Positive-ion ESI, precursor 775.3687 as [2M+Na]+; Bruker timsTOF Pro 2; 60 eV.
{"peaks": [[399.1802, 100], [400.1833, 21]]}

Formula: C22H24N4O2
Fragments: 399.1802 C22H24N4NaO2+
